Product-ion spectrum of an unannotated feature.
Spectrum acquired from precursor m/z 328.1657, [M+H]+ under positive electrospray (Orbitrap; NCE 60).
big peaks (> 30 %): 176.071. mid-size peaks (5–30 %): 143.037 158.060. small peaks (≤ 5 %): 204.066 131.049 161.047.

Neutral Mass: 327.1583
Precursor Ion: C18H22N3O3+
Fragments: 158.060 C10H8NO+; 143.037 C9H5NO+
Formula: C18H21N3O3
Rdbe: 10
Groups: amide, methoxy, benzene ring, pyridine
Smiles: CNC(=O)C1(NC(=O)c2cc3ccccc3c(OC)n2)CCCC1
